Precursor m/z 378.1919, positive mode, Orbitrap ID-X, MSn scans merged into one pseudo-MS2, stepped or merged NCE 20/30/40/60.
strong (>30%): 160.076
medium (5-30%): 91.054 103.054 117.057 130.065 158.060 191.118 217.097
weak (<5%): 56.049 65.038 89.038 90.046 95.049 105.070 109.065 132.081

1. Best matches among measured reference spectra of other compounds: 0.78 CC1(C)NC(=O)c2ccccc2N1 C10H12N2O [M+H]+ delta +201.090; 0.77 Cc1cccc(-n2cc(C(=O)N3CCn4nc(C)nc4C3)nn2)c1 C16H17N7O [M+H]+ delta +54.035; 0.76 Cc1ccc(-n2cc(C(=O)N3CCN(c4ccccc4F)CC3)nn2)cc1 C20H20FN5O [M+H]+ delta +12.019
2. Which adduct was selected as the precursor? [M+H]+
3. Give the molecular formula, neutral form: C21H23N5O2
4. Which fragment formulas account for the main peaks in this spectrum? 160.076 C10H10NO+; 158.060 C10H8NO+; 117.057 C8H7N+
5. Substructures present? amide; methoxy; aniline nitrogen; benzene ring; piperazine
6. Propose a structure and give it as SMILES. COc1cccc(N2CCN(C(=O)c3cn(-c4ccc(C)cc4)nn3)CC2)c1
7. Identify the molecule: 1-(3-methoxyphenyl)-4-[1-(4-methylphenyl)-1H-1,2,3-triazole-4-carbonyl]piperazine
